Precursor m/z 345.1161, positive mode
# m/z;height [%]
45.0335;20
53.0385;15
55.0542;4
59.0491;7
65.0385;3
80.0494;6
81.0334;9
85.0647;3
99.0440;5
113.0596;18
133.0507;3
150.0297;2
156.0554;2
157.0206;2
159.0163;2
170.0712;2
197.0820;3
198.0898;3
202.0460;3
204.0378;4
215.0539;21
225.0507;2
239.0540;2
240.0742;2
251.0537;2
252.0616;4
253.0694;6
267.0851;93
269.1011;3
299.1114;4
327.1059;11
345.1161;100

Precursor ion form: [M+H]+. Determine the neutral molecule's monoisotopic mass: 344.1096. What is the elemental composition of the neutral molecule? C14H15F3N4O3. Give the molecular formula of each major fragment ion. 267.0851 C12H10F3N4+, 215.0539 C8H6F3N4+, 45.0335 C2H5O+. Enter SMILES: COCC1(C(=O)O)CCN(c2nccn3nc(C(F)(F)F)cc23)C1. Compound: 3-(methoxymethyl)-1-[2-(trifluoromethyl)pyrazolo[1,5-a]pyrazin-4-yl]pyrrolidine-3-carboxylic acid. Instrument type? Orbitrap ID-X, MSn scans merged into one pseudo-MS2. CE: NCE 20/40/45/60 merged.
